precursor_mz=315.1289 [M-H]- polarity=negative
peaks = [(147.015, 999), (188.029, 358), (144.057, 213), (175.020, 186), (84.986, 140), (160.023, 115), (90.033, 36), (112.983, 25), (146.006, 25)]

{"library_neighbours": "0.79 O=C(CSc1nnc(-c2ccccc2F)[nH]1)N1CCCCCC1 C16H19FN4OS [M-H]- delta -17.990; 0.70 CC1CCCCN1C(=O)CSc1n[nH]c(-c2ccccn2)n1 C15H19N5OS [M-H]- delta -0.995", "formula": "C16H20N4OS", "fragments": "188.029 C9H6N3S-; 144.057 C8H6N3-; 90.033 C6H4N-; 84.986 C2HN2S-", "rdbe": "9", "name": "1-(3-methylpiperidin-1-yl)-2-[(5-phenyl-4H-1,2,4-triazol-3-yl)sulfanyl]ethan-1-one", "smiles": "CC1CCCN(C(=O)CSc2nnc(-c3ccccc3)[nH]2)C1", "instrument": "Bruker timsTOF Pro 2", "collision_energy": "60 eV", "ccs": "175.8"}
